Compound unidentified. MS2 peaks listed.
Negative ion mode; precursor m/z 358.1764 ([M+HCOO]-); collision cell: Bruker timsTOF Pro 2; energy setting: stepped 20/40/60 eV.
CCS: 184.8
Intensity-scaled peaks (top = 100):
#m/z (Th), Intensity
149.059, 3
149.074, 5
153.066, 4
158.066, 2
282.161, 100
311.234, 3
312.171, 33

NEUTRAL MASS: 313.1790
FORMULA: C18H23N3O2
SMILES: Cc1n[nH]c(C)c1C(C)C(=O)N1CC(CO)(c2ccccc2)C1
